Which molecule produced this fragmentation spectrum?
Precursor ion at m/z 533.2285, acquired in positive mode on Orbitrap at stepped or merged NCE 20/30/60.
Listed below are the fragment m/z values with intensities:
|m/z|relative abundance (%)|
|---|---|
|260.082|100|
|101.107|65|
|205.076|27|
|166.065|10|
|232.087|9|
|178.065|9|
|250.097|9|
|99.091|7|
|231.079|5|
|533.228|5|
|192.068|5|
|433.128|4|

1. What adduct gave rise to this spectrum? [M+H]+
2. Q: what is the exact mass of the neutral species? 532.2198
3. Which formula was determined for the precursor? C29H28F3N6O+
4. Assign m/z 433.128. C24H16F3N4O+
5. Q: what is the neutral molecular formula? C29H27F3N6O
6. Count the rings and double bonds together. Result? 18
7. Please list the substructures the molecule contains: amide; tertiary amine; benzene ring; piperazine; pyrazole; pyrimidine; trifluoromethyl
8. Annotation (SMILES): Cc1ccc(C(=O)Nc2ccc(CN3CCN(C)CC3)c(C(F)(F)F)c2)cc1C#Cc1cnc2ccnn2c1
